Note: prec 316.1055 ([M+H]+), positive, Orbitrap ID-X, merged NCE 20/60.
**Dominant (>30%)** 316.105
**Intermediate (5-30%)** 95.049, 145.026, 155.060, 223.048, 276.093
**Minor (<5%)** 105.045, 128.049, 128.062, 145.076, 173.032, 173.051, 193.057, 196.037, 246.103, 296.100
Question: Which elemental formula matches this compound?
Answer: C17H12F3N3
Question: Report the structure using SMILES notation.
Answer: FC(F)(F)c1cccc(Nc2ccc(-c3ccccc3)nn2)c1
